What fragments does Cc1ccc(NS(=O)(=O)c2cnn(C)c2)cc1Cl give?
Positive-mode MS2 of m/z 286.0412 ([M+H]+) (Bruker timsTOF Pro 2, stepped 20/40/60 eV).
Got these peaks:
big peaks: m/z 81.045 [C4H5N2+]	82.053 [C4H6N2+]	106.065 [C7H8N+]	140.027 [C7H7ClN+]	141.034	286.042 [C11H13ClN3O2S+]
mid-size peaks: m/z 77.039 [C6H5+]	145.007 [C4H5N2O2S+]
small peaks: m/z 104.050 [C7H6N+]	105.058 [C7H7N+]	113.016 [C6H6Cl+]	147.023 [C4H7N2O2S+]
